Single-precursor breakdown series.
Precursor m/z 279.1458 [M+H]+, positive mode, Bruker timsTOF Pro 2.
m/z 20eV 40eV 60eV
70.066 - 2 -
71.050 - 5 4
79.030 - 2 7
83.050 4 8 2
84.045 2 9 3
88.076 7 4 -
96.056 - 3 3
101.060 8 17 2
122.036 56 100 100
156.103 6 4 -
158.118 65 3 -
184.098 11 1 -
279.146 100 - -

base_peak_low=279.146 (C13H19N4O3+); base_peak_high=122.036 (C5H4N3O+)
Peak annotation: 184.098 C9H14NO3+; 158.118 C8H16NO2+; 122.036 C5H4N3O+; 101.060 C5H9O2+. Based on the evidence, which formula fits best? C13H18N4O3. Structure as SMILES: CC1CN(C(=O)Nc2cccnn2)CC2(CCOC2)O1.
